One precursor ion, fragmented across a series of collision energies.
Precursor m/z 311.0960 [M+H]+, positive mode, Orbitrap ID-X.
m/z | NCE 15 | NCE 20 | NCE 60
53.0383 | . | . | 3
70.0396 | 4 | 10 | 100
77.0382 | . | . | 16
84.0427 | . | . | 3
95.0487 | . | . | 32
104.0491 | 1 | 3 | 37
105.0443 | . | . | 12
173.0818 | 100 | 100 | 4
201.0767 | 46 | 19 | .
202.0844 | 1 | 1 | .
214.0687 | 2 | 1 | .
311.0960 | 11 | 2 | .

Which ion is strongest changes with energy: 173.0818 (C9H9N4+) at the low end, 70.0396 (C2H4N3+) at the high end.
- Major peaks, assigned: 201.0767 C10H9N4O+; 173.0818 C9H9N4+; 104.0491 C7H6N+; 77.0382 C6H5+; 70.0396 C2H4N3+
- Which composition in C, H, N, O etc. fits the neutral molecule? C16H14N4OS
- Propose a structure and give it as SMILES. n1(NC(=O)C(Sc2ccccc2)c2ccccc2)cnnc1
- Identity: 2-phenyl-2-(phenylsulfanyl)-N-(4H-1,2,4-triazol-4-yl)acetamide
